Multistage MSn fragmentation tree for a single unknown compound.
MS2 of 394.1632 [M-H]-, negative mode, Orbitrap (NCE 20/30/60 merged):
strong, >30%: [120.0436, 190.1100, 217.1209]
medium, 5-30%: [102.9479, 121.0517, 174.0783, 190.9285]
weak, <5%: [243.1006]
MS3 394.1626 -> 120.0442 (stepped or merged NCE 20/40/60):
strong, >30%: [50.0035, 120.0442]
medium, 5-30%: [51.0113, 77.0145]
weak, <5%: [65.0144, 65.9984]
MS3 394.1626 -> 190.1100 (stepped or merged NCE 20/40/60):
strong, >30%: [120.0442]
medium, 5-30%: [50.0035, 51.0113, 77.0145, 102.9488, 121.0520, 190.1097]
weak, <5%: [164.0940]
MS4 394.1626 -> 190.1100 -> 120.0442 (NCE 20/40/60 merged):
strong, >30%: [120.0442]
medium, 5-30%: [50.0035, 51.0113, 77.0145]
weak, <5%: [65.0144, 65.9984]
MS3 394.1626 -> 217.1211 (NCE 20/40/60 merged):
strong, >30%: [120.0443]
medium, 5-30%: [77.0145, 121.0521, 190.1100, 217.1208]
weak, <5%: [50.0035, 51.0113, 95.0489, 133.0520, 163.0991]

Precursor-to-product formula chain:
C19H20N7O3- -(C14H16N3O3)-> C5H4N4-
C19H20N7O3- -(C10H8N2O3)-> C9H12N5- -(C4H8N)-> C5H4N4-
C19H20N7O3- -(C9H7NO3)-> C10H13N6-
formula	C19H21N7O3
smiles	Cc1nnc2cc(N3CCN(C(=O)Nc4ccc5c(c4)OCCO5)CC3)cnn12
name	N-(2,3-DIHYDRO-1,4-BENZODIOXIN-6-YL)-4-{3-METHYL-[1,2,4]TRIAZOLO[4,3-B]PYRIDAZIN-7-YL}PIPERAZINE-1-CARBOXAMIDE
